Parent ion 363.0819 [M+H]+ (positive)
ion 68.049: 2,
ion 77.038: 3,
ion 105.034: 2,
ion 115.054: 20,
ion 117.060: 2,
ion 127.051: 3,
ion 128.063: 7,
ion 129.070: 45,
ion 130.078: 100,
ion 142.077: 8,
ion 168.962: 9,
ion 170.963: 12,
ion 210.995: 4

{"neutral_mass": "362.0742", "formula": "C16H19BrN4O", "precursor_ion": "C16H20BrN4O+", "diagnostic_ions": "77.038 = phenyl", "smiles": "Brc1cccc(C2CCCN2Cc2nnc3n2CCOC3)c1", "instrument": "Bruker timsTOF Pro 2", "collision_energy": "60 eV", "ccs": "249.8"}
